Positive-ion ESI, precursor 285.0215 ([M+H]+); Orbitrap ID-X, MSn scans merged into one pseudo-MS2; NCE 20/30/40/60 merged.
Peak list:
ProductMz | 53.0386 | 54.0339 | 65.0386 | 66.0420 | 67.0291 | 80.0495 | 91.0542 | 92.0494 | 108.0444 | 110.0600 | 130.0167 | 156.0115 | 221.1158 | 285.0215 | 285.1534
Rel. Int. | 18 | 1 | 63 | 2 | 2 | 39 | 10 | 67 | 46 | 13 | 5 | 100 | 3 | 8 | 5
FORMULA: C10H9ClN4O2S
NAME: Sulfachloropyridazine
SMILES: Clc1ccc(NS(=O)(=O)c2ccc(N)cc2)nn1
